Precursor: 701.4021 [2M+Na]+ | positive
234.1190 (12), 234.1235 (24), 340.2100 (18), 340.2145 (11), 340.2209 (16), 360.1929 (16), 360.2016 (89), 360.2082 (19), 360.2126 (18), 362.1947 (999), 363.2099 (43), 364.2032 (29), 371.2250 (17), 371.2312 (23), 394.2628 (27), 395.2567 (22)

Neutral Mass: 339.2059
Formula: C19H25N5O
Instrument: Bruker timsTOF Pro 2
Collision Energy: stepped 20/40/60 eV
Ccs: 273.0
